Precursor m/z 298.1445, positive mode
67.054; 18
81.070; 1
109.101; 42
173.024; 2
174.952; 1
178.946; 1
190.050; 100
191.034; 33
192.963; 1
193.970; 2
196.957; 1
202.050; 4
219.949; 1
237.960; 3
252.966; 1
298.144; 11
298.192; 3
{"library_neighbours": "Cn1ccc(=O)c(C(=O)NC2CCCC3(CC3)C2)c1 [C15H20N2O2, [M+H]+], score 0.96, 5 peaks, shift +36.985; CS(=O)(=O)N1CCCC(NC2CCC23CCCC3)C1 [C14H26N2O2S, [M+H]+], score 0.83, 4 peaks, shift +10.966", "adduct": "[M+H-H2O]+", "formula": "C18H21NO4", "precursor_ion": "C18H20NO3+", "fragments": "202.050 C11H8NO3+, 190.050 C10H8NO3+, 109.101 C8H13+, 67.054 C5H7+", "smiles": "O=C(NCC1(O)CCCCCC1)c1cc2ccccc2oc1=O", "instrument": "Orbitrap ID-X", "collision_energy": "NCE 20"}
